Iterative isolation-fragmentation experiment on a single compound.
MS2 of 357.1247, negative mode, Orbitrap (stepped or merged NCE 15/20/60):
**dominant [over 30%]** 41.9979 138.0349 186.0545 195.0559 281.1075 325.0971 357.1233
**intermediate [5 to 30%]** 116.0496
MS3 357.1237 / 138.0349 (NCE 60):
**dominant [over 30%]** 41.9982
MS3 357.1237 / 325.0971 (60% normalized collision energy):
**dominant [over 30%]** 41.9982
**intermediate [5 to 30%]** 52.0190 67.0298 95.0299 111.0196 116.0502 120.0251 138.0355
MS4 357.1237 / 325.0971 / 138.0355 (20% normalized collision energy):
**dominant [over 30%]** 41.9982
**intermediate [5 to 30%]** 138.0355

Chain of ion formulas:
C19H18FN2O4-, minus C9H14FNO4 gives C10H4N-
C19H18FN2O4-, minus CH4O gives C18H14FN2O3-, minus C11H9NO2 gives C7H5FNO-
{"adduct": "[M-H]-", "formula": "C19H19FN2O4", "smiles": "c1ccc(CC(NC(=O)CNC(=O)c2ccc(F)cc2)C(=O)OC)cc1"}
